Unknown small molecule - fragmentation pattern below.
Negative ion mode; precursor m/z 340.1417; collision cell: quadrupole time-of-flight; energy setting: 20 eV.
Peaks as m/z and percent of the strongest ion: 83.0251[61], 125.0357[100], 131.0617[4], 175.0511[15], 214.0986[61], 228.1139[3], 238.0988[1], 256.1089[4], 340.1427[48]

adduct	[M-H]-
neutral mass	341.1488
precursor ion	C17H18N5O3-
fragments	214.0986 C12H12N3O-, 125.0357 C5H5N2O2-, 83.0251 C3H3N2O-
formula	C17H19N5O3
rdbe	11
groups	amide; benzene ring; morpholine; pyrazole
smiles	C1C(c2nnc(C)o2)OC(C)CN1C(=O)c1cc(C)cc2c[nH]nc12
